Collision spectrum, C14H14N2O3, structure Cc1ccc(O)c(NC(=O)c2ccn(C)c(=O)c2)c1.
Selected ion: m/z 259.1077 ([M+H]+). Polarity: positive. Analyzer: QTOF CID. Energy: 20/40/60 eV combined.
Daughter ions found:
{77.039, 3%} [C6H5+] {78.034, 5%} [C5H4N+] {80.050, 22%} [C5H6N+] {84.044, 3%} {107.050, 2%} [C7H7O+] {108.045, 13%} [C6H6NO+] {109.053, 44%} [C6H7NO+] {123.069, 3%} [C7H9NO+] {126.055, 13%} {134.062, 2%} [C8H8NO+] {136.040, 40%} [C7H6NO2+] {172.076, 5%} {198.079, 3%} [C12H10N2O+] {202.051, 6%} {241.098, 18%} [C14H13N2O2+] {259.109, 100%} [C14H15N2O3+].
CCS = 163.6
